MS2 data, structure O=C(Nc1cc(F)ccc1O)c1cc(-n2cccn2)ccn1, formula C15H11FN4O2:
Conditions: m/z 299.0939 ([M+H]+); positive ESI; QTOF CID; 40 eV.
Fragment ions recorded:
+ 0-5%: 254.072 253.077 214.053 117.045 69.045
++ 5-30%: 281.084 76.018
+++ 30-100%: 144.056
CCS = 167.1
